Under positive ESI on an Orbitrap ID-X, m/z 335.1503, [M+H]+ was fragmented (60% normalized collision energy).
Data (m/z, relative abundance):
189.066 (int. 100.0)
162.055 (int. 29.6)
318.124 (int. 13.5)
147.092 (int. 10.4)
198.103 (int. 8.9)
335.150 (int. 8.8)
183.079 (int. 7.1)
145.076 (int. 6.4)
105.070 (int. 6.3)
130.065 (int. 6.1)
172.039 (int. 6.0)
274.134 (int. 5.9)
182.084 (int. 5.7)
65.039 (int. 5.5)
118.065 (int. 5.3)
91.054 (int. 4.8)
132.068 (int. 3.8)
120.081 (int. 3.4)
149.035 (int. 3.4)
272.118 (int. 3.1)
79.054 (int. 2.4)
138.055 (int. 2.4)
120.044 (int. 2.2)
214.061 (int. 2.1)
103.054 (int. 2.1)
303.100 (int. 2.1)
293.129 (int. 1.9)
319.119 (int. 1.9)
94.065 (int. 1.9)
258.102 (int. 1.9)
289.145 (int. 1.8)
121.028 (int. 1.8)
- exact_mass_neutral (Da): 334.1430
- Assign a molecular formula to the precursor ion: C19H19N4O2+
- Which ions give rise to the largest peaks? 318.124 C19H16N3O2+; 198.103 C12H12N3+; 183.079 C11H9N3+
- What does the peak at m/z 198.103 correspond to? C12H12N3+
- Loss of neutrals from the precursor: H3N (ammonia) to 318.124
- From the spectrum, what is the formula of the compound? C19H18N4O2
- Note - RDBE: 13
- Annotated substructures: carboxylic acid, aniline nitrogen, benzene ring, pyrimidine
- What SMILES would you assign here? Cc1cc(C)cc(Nc2nccc(Nc3ccc(C(=O)O)cc3)n2)c1
